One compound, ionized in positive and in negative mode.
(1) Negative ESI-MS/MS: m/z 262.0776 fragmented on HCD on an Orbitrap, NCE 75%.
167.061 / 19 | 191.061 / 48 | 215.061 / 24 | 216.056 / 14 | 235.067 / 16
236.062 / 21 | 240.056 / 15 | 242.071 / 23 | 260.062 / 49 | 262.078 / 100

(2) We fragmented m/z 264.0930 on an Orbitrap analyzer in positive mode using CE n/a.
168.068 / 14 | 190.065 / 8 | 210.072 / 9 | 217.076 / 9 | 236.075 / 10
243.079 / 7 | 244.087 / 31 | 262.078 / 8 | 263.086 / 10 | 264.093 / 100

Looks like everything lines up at 263.0849 from 262.0776 as [M-H]-, 263.0857 from 264.0930 as [M+H]+ neutral.
Q: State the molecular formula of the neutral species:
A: C16H10FN3
Q: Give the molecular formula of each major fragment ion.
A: from the [M+H]+ precursor, 263.086 C16H10FN3+; 244.087 C16H10N3+; 243.079 C16H9N3+; 168.068 C11H8N2+
Q: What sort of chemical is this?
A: Organoheterocyclic compounds > Indoles and derivatives > Pyridoindoles
Q: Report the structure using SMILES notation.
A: c1c(-c2ccc(F)nc2)ccc2c1[nH]c1ccncc12
